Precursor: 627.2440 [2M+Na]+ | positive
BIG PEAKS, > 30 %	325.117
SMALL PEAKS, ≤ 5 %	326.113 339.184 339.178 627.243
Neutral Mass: 302.1267
Formula: C16H18N2O4
Instrument: Bruker timsTOF Pro 2
Collision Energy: 20 eV
Ccs: 286.6
